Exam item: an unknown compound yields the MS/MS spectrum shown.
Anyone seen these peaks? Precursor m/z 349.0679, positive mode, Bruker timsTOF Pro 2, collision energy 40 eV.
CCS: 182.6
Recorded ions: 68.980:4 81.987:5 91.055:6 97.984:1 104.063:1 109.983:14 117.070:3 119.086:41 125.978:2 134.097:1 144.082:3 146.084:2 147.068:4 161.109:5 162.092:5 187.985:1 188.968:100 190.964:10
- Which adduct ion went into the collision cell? [M+H]+
- How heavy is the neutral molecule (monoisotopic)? 348.0602
- Which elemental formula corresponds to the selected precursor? C16H17N2O3S2+
- Assign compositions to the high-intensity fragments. 161.109 C10H13N2+; 119.086 C9H11+; 91.055 C7H7+; 81.987 C4H2S+
- Which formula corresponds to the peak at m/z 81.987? C4H2S+
- Anything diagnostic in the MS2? 91.055 = benzyl/tropylium
- Anyone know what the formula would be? C16H16N2O3S2
- Double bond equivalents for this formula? 10
- Identify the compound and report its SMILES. Cc1ccc(C)c(Cc2noc(-c3csc(S(C)(=O)=O)c3)n2)c1
